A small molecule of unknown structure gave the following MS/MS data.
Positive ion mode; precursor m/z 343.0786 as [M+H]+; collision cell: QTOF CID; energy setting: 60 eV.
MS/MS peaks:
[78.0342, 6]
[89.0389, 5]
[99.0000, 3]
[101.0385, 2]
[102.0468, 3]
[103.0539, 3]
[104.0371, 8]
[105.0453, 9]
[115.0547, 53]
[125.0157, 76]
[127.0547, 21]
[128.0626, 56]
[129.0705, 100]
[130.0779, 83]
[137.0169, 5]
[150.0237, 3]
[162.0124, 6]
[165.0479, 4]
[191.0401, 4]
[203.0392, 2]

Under [M+H]+, neutral M equals 343.0786 - 1.0073 = 342.0713 Da.
Exam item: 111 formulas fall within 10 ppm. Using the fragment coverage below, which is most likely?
C14H18N2O4S2 +1.5 ppm, 100%
C17H15ClN4S +2.1 ppm, 100%
C15H14N6S2 -2.4 ppm, 100%
C11H11FN6O6 -3.2 ppm, 100%
While C17H15ClN4S and C15H14N6S2 explain an equal share of the peaks, the assignment goes to C17H15ClN4S (+2.1 ppm, RDBE 12).
Main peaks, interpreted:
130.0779 C10H10+, loss of C7H6ClN4S
129.0705 C10H9+, loss of C7H7ClN4S
128.0626 C10H8+, loss of C7H8ClN4S
127.0547 C10H7+, loss of C7H9ClN4S
125.0157 C7H6Cl+, loss of C10H10N4S; chlorobenzyl
115.0547 C9H7+, loss of C8H9ClN4S
78.0342 C5H4N+, loss of C12H12ClN3S
Each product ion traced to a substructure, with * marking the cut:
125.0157 *C(*)c1ccc(Cl)cc1
78.0342 *c1ccccn1
Our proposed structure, Clc1ccc(C2CCCN2c2nnc(-c3ccccn3)s2)cc1, matches the formula C17H15ClN4S.
